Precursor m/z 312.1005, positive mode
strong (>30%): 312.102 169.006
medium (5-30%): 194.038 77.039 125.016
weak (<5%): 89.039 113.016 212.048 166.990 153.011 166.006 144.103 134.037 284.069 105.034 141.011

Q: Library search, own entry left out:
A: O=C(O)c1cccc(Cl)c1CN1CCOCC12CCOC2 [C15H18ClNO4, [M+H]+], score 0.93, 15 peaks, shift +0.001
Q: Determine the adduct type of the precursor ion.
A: [M+H]+
Q: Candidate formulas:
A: C14H10FN7O (+0.4 ppm), C15H18ClNO4 (+2.5 ppm), C12H20F2NO2PS (+3.8 ppm), C12H15FN5O2P (-4.9 ppm), C16H16F3NS (-7.5 ppm); 49 CHNOPSFCl formulas within 10 ppm
Q: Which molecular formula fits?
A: C15H18ClNO4
Q: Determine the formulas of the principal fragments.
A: 194.038 C10H9ClNO+, 169.006 C8H6ClO2+, 77.039 C6H5+
Q: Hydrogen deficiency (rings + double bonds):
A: 7
Q: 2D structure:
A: O=C(O)c1cccc(Cl)c1CN1CCOC2COCCC21
Q: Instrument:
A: Bruker timsTOF Pro 2
Q: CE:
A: stepped 20/40/60 eV
Q: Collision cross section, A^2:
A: 163.4
